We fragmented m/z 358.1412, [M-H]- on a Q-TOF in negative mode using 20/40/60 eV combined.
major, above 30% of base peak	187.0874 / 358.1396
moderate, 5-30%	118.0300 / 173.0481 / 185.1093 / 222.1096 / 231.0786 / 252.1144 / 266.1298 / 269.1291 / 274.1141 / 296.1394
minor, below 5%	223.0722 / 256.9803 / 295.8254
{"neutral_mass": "359.1481", "precursor_ion": "C18H20N3O5-", "fragments": "269.1291 C16H17N2O2-, 266.1298 C16H16N3O-, 252.1144 C15H14N3O-, 187.0874 C11H11N2O-, 118.0300 C7H4NO-", "formula": "C18H21N3O5", "rdbe": "10", "groups": "carboxylic acid; amide; benzene ring; morpholine", "smiles": "O=C(O)CC1CN(C(=O)c2ccccc2-c2nc(C(C)C)no2)CCO1", "name": "2-(4-{2-[3-(propan-2-yl)-1,2,4-oxadiazol-5-yl]benzoyl}morpholin-2-yl)acetic acid"}
